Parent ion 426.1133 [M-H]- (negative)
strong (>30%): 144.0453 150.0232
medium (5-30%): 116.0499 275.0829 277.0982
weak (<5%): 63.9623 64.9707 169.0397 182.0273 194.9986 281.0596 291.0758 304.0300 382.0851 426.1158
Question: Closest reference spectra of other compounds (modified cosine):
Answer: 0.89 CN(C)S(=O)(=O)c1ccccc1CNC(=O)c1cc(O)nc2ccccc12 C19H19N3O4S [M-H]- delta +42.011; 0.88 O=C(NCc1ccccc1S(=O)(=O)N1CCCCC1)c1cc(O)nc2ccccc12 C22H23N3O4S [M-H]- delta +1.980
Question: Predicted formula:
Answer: C21H21N3O5S
Question: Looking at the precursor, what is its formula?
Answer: C21H20N3O5S-
Question: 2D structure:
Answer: O=C(NCc1ccccc1S(=O)(=O)N1CCOCC1)c1cc(O)nc2ccccc12
Question: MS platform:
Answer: Bruker timsTOF Pro 2
Question: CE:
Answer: 40 eV
Question: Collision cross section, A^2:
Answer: 197.2
